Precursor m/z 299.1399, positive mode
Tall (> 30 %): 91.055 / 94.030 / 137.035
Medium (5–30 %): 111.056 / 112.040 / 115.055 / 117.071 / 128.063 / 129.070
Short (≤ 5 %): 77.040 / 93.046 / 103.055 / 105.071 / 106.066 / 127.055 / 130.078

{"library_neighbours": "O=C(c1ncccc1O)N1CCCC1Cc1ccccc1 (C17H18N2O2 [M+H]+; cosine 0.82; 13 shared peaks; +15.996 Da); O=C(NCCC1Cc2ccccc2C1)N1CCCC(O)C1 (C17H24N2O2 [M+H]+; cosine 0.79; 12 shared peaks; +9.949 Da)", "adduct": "[M+H]+", "formula": "C17H18N2O3", "groups": "amide; benzene ring; pyridine", "smiles": "O=C(Nc1ncccc1O)C1CCCOC1c1ccccc1", "instrument": "Bruker timsTOF Pro 2", "collision_energy": "60 eV", "ccs": "166.1"}
